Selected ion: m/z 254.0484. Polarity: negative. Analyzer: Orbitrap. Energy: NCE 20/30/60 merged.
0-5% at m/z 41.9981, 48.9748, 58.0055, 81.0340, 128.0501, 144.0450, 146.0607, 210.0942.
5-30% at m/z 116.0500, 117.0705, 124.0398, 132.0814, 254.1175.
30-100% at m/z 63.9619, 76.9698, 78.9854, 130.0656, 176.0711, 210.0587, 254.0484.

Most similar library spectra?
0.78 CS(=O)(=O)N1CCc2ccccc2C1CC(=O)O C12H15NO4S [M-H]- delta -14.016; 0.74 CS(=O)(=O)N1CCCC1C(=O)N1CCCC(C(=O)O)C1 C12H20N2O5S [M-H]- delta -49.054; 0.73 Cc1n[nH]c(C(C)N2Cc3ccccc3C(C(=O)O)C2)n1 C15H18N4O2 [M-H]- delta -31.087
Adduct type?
[M-H]-
Neutral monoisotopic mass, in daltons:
255.0565
Deduce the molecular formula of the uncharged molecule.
C11H13NO4S
Precursor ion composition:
C11H12NO4S-
For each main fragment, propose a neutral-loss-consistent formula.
210.0587 C10H12NO2S-; 176.0711 C10H10NO2-; 130.0656 C9H8N-; 78.9854 CH3O2S-; 63.9619 O2S-
What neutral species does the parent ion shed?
CO2 (carbon dioxide) to 210.0587
Functional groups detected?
carboxylic acid, aniline nitrogen, sulfonamide, benzene ring
SMILES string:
CS(=O)(=O)N1CC(CC(=O)O)c2ccccc21
